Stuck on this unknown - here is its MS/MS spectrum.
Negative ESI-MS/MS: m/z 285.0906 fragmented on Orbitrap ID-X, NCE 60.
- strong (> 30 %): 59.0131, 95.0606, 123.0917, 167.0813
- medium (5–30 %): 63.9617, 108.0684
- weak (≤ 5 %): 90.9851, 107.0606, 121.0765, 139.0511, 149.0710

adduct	[M-H]-
neutral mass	286.0987
fragments	167.0813 C8H11N2O2-, 123.0917 C7H11N2-, 95.0606 C5H7N2-, 63.9617 O2S-, 59.0131 C2H3O2-
formula	C12H18N2O4S
groups	carboxylic acid, sulfone, pyrazole
smiles	Cc1nn(C2CCS(=O)(=O)C2)c(C)c1CCC(=O)O
